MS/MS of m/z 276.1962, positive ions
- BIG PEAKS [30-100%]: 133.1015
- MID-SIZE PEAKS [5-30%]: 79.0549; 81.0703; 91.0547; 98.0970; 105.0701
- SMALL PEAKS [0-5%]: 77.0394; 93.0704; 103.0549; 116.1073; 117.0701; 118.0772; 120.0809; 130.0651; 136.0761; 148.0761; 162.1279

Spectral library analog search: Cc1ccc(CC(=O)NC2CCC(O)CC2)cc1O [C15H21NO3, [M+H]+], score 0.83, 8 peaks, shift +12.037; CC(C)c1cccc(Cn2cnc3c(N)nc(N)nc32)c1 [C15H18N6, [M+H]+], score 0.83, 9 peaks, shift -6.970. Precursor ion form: [M+H]+. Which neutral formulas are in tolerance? C10H25N7S (-1.1 ppm), C17H25NO2 (+1.4 ppm), C14H26FNO3 (-2.7 ppm), C12H26ClN5 (+4.5 ppm), C10H22FN7O (+7.0 ppm). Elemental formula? C17H25NO2. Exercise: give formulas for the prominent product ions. 136.0761 C8H10NO+, 133.1015 C10H13+, 117.0701 C9H9+, 105.0701 C8H9+, 98.0970 C6H12N+, 91.0547 C7H7+, 81.0703 C6H9+, 79.0549 C6H7+. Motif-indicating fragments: 91.0547 = benzyl/tropylium; 77.0394 = phenyl. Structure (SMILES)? CC(C)c1cccc(CC(=O)NCC2CCCC2O)c1. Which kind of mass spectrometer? Bruker timsTOF Pro 2. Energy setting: 40 eV. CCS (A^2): 174.2.
